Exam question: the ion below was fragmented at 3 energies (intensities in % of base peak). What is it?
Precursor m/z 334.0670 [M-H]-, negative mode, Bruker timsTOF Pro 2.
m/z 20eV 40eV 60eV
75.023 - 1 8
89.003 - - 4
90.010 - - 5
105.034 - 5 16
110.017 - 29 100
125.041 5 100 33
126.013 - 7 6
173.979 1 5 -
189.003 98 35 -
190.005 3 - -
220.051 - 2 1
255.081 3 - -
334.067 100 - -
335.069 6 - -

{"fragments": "189.003 C7H6FO3S-, 125.041 C7H6FO-, 105.034 C7H5O-", "formula": "C15H14FN3O3S", "smiles": "CNc1ccc(C#N)cc1NS(=O)(=O)c1ccc(OC)c(F)c1"}
